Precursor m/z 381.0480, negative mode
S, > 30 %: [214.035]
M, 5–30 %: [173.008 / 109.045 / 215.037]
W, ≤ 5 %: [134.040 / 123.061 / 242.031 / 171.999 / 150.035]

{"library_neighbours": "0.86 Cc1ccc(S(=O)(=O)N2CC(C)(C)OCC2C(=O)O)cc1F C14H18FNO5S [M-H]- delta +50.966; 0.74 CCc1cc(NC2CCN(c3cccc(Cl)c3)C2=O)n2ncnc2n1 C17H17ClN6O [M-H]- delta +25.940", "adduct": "[M-H]-", "neutral_mass": "382.0554", "formula": "C17H16ClFN2O3S", "smiles": "Cc1cc(F)ccc1S(=O)(=O)NC1CCN(c2ccccc2Cl)C1=O", "instrument": "Bruker timsTOF Pro 2", "collision_energy": "40 eV", "ccs": "184.3"}
